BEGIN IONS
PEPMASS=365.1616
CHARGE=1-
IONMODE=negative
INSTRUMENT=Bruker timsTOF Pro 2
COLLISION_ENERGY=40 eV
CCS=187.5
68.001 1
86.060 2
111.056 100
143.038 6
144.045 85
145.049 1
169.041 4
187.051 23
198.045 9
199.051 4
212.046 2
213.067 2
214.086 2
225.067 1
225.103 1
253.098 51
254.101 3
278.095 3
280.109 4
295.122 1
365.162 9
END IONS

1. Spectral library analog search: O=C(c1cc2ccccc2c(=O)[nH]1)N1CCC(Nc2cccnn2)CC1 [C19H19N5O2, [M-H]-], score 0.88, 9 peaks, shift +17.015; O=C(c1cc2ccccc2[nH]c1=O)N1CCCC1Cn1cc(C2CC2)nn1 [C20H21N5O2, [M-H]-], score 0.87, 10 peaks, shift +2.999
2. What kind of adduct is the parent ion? [M-H]-
3. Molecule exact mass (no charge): 366.1692
4. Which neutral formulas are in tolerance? C20H22N4O3 (-0.9 ppm), C12H24ClFN8O2 (-1.6 ppm), C13H22N10OS (-2.7 ppm), C13H27N4O6P (+5.6 ppm); 64 CHNOPSFCl formulas within 10 ppm
5. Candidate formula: C20H22N4O3
6. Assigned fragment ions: 253.098 C15H13N2O2-, 198.045 C11H6N2O2-, 187.051 C10H7N2O2-, 144.045 C9H6NO-, 111.056 C5H7N2O-
7. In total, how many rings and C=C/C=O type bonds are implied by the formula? 12
8. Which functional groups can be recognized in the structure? amide, benzene ring, pyridine, piperidine
9. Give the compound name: 2-{3-[5-(propan-2-yl)-1,2,4-oxadiazol-3-yl]piperidine-1-carbonyl}-1,4-dihydroquinolin-4-one
10. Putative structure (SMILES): CC(C)c1nc(C2CCCN(C(=O)c3cc(=O)c4ccccc4[nH]3)C2)no1
